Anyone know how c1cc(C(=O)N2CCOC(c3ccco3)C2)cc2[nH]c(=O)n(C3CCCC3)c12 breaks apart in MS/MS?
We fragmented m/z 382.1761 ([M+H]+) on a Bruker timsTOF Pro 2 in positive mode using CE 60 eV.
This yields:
(78.0349,0.03)(C5H4N+) (95.0132,0.04)(C5H3O2+) (105.0453,0.31)(C6H5N2+) (133.0402,0.90)(C7H5N2O+) (161.0352,1.00)(C8H5N2O2+) (184.0515,0.05)(C10H6N3O+) (184.0638,0.09)(C11H8N2O+) (197.0717,0.03)(C12H9N2O+)
